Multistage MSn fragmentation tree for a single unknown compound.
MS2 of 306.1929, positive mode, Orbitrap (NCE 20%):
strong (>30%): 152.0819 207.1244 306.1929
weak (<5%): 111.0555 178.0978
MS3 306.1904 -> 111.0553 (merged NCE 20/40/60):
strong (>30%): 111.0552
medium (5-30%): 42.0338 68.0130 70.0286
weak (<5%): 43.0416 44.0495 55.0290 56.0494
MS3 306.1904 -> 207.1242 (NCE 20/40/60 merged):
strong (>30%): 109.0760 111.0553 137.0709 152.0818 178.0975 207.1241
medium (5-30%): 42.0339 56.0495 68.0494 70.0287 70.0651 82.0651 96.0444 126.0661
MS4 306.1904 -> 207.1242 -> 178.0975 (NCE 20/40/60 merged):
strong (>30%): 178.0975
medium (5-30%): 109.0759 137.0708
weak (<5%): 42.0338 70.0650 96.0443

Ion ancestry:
C15H24N5O2+ -(C10H17N3O)-> C5H7N2O+
C15H24N5O2+ -(C5H9NO)-> C10H15N4O+ -(CH3N)-> C9H12N3O+
1. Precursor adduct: [M+H]+
2. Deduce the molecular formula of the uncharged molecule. C15H23N5O2
3. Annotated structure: COc1cc(N2CCN(CC(=O)N3CCCC3)CC2)ncn1
